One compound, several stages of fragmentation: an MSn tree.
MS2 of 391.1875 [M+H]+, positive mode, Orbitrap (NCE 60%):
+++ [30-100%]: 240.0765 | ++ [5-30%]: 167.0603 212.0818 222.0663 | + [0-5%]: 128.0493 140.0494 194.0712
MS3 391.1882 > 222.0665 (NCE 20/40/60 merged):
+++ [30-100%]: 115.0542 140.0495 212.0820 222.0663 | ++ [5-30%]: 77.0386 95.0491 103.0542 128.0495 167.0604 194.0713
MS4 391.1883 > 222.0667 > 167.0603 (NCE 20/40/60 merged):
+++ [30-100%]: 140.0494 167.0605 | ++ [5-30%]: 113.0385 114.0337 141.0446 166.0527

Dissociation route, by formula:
C21H23N6O2+ -(C8H15N3O)-> C13H8N3O+ -(C2HNO)-> C11H7N2+
- What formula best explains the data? C21H22N6O2
- SMILES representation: O=C(c1cnn2c(-c3ccccc3)ccnc12)N1CCC(N2CCNC2=O)CC1
